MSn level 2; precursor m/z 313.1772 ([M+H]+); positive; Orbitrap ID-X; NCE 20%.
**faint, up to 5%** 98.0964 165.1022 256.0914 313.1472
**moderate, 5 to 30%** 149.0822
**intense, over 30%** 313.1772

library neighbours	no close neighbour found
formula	C16H20N6O
rdbe	10
groups	amide; nitrile; piperidine; pyrimidine
smiles	CC1CCN(C(=O)CC#N)CC1N(C)c1ncnc2[nH]ccc12
name	Tofacitinib
